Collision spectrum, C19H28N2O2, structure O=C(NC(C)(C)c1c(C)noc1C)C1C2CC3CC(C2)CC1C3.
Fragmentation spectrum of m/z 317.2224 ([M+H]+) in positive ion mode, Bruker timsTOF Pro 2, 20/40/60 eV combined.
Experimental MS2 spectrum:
77.0387:6 79.0541:4[C6H7+] 80.0496:4[C5H6N+] 81.0573:4[C5H7N+] 91.0543:2 93.0701:5[C7H9+] 94.0661:3[C6H8N+] 95.0733:2[C6H9N+] 96.0812:30[C6H10N+] 98.0602:2[C5H8NO+] 104.0499:6[C7H6N+] 107.0858:2[C8H11+] 131.0609:3[C8H7N2+] 135.1174:22[C10H15+] 138.0919:77[C8H12NO+] 159.0560:15[C9H7N2O+] 162.1281:4[C11H16N+] 180.1388:31[C11H18NO+] 317.2232:100[C19H29N2O2+]
CCS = 181.4
